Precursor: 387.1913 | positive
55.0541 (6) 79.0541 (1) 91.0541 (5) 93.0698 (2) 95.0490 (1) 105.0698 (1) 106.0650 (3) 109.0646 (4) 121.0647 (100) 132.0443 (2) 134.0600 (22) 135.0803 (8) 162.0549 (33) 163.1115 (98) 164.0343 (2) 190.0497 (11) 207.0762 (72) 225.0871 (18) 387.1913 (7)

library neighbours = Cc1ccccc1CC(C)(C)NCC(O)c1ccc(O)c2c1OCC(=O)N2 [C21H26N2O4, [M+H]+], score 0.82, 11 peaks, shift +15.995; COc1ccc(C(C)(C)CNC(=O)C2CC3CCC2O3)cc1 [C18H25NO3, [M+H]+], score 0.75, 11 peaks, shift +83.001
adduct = [M+H]+
formula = C21H26N2O5
fragments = 207.0762 C10H11N2O3+; 163.1115 C11H15O+; 121.0647 C8H9O+
class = Benzoxazines / Benzoxazinones
smiles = COc1ccc(CC(C)(C)NCC(O)c2cc(O)cc3c2OCC(=O)N3)cc1
name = Olodaterol
instrument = Orbitrap ID-X
collision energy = merged NCE 20/30/60
